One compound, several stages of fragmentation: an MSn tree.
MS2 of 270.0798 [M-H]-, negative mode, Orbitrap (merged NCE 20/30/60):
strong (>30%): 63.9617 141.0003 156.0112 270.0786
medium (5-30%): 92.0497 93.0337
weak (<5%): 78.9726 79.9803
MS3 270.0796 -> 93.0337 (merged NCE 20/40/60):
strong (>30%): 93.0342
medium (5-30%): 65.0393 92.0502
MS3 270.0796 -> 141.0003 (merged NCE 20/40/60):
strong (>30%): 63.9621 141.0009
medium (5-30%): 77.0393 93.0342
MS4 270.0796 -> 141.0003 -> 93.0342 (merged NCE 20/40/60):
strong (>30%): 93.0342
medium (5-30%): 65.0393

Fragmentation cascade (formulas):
C12H16NO4S- -(C6H11NO3S)-> C6H5O-
Q: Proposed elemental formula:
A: C12H17NO4S
Q: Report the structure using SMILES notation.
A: CC(C)CC(NS(=O)(=O)c1ccccc1)C(=O)O
